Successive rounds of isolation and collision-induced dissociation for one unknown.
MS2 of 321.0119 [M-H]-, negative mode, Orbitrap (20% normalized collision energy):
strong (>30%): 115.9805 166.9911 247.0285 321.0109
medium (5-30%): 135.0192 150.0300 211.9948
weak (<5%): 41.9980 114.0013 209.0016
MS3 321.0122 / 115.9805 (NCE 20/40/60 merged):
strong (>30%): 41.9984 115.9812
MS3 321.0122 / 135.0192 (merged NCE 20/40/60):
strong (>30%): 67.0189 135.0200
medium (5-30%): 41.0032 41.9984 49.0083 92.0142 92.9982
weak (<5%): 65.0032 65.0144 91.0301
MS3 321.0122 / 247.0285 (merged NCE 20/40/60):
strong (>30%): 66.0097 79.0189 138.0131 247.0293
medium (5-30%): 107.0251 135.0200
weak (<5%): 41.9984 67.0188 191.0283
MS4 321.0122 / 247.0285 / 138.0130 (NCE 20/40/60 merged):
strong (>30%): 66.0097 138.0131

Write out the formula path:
C12H9N4O3S2-, minus C6H6N2OS2 gives C6H3N2O2-
Top-ranked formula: C12H10N4O3S2. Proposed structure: c1(C)csc(NC(=O)CSc2nnc(-c3ccco3)o2)n1. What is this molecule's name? 2-[[5-(furan-2-yl)-1,3,4-oxadiazol-2-yl]sulfanyl]-N-(4-methyl-1,3-thiazol-2-yl)acetamide.
